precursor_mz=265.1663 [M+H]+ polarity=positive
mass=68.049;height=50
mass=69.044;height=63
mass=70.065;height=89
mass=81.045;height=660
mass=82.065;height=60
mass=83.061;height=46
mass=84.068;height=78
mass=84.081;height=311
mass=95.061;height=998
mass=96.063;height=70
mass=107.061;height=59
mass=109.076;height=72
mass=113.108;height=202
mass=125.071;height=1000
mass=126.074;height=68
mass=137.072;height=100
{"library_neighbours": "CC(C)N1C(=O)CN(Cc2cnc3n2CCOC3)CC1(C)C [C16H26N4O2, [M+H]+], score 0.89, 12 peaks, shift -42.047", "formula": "C13H20N4O2", "fragments": "125.071 C6H9N2O+, 95.061 C5H7N2+, 81.045 C4H5N2+", "smiles": "C(c1cnc2n1CCOC2)N1CCNC(=O)C1CC", "instrument": "Bruker timsTOF Pro 2", "collision_energy": "60 eV", "ccs": "162.2"}
